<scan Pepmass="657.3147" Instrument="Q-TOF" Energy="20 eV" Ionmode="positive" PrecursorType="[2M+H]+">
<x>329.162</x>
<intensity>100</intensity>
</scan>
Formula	C17H20N4O3
Fragments	329.162 C17H21N4O3+
